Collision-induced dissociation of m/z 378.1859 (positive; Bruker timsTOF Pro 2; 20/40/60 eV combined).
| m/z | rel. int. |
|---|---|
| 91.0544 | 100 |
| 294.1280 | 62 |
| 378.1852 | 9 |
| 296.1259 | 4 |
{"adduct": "[M+H]+", "neutral_mass": "377.1773", "candidate_formulas": "C19H27N3O3S (+3.5 ppm), C12H27F3N5O3P (-4.6 ppm), C13H27ClF3N5O2 (-5.1 ppm), C16H23N7O4 (-6.7 ppm); 67 CHNOPSFCl formulas within 10 ppm", "formula": "C19H27N3O3S", "precursor_ion": "C19H28N3O3S+", "smiles": "CCC(C)n1cnc(S(=O)(=O)N(Cc2ccccc2)C(CO)C2CC2)c1"}
